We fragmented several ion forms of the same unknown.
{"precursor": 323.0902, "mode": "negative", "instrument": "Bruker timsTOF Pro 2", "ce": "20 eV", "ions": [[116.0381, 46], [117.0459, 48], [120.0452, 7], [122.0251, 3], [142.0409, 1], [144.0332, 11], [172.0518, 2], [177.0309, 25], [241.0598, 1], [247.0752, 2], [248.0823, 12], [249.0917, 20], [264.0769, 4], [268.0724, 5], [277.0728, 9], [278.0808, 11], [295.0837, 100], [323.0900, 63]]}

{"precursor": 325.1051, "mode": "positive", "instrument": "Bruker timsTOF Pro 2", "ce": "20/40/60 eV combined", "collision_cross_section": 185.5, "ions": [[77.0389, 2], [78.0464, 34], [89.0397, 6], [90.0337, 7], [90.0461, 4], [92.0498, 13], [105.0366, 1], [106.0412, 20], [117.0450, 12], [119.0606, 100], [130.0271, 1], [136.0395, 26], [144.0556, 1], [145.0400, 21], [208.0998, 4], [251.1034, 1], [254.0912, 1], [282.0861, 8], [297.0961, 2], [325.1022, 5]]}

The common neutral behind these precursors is 324.0975 from 323.0902 as [M-H]-; 324.0978 from 325.1051 as [M+H]+.
1. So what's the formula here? C15H12N6O3
2. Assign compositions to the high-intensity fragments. from the [M+H]+ precursor, 145.0400 C8H5N2O+, 136.0395 C7H6NO2+, 119.0606 C7H7N2+, 92.0498 C6H6N+, 78.0464 C6H6+
3. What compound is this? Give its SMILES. O=C(NCc1ccc([N+](=O)[O-])cc1)c1cccc(-n2cnnn2)c1
